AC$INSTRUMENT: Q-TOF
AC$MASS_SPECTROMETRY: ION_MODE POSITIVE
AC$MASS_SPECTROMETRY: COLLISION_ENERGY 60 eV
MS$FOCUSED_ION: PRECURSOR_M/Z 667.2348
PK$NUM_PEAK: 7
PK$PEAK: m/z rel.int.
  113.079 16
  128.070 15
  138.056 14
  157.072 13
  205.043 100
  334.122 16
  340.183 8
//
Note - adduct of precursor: [2M+H]+
So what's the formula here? C16H19N3O3S
Count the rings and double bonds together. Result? 9
Structure, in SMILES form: Cc1cc(C(=O)N2CCC(C(=O)O)CC2)c(C)n1-c1nccs1
